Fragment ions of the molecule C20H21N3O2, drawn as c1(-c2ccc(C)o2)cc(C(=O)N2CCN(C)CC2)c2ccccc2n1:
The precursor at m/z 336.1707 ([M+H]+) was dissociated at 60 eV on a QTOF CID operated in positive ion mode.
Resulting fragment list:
MZ,Abund [%],label
128.050,24,C9H6N+
142.065,5,
152.063,6,
166.066,33,C12H8N+
167.074,100,C12H9N+
168.081,64,C12H10N+
179.073,5,C13H9N+
180.081,53,C13H10N+
181.088,33,C13H11N+
182.096,22,C13H12N+
194.061,24,C13H8NO+
208.075,12,C14H10NO+
209.084,48,C14H11NO+
210.091,57,C14H12NO+
223.100,19,
224.105,10,
CCS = 185.8
